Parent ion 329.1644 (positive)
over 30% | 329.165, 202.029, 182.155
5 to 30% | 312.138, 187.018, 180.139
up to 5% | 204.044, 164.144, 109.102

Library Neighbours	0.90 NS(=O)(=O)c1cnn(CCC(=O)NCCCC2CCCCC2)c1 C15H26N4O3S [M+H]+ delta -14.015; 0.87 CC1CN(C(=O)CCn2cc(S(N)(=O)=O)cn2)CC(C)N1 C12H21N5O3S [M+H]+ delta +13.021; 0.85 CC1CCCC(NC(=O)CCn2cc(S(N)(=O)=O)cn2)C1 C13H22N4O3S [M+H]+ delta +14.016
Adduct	[M+H]+
Formula	C14H24N4O3S
Neutral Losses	H3N (ammonia) to 312.138
Smiles	NS(=O)(=O)c1cnn(CCC(=O)NCCC2CCCCC2)c1
Instrument	Bruker timsTOF Pro 2
Collision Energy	20 eV
Ccs	191.0
